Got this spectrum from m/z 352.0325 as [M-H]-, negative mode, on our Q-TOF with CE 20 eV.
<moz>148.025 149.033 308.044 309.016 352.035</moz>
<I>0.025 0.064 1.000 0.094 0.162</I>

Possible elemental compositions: C10H10F3N5O4S (-2.2 ppm), C16H8FN5O2S (+4.3 ppm), C14H16N3O2PS2 (-6.7 ppm); 127 CHNOPSFCl formulas within 10 ppm. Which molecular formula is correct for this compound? C10H10F3N5O4S. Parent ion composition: C10H9F3N5O4S-. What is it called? 1-methyl-4-[1-(2,2,2-trifluoroethyl)-1H-pyrazole-4-sulfonamido]-1H-pyrazole-5-carboxylic acid. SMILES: Cn1ncc(NS(=O)(=O)c2cnn(CC(F)(F)F)c2)c1C(=O)O.
